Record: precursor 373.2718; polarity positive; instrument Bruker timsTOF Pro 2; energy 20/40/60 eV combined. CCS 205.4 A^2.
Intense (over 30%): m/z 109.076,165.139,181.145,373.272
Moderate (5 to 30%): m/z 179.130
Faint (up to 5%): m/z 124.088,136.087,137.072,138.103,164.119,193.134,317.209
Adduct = [M+H]+
Formula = C20H32N6O
Groups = amide, piperidine, pyrazole
Smiles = CCc1nc(C2CCN(C(=O)Cc3c(C)nn(CC(C)C)c3C)CC2)n[nH]1
